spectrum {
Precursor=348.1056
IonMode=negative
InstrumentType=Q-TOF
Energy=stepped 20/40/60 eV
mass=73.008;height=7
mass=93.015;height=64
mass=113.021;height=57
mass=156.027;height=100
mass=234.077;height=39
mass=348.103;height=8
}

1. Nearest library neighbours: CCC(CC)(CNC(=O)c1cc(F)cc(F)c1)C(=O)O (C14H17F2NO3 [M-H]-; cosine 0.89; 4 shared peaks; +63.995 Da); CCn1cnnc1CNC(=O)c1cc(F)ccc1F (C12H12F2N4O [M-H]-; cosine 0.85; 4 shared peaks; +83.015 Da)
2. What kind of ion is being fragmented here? [M-H]-
3. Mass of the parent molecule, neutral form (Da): 349.1126
4. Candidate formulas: C18H17F2NO4 (+0.9 ppm), C13H15N7O5 (-1.7 ppm), C13H21ClFN5OS (-3.0 ppm), C16H17ClFN5O (+6.6 ppm); 82 CHNOPSFCl formulas within 10 ppm
5. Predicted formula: C18H17F2NO4
6. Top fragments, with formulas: 156.027 C7H4F2NO-; 113.021 C6H3F2-; 93.015 C6H2F-
7. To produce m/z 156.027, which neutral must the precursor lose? C11H12O3
8. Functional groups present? ester; amide; phenol; methoxy; benzene ring; aryl fluoride
9. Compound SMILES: COC(=O)C(CNC(=O)c1c(F)cccc1F)Cc1ccc(O)cc1
10. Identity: methyl 3-[(2,6-difluorophenyl)formamido]-2-[(4-hydroxyphenyl)methyl]propanoate
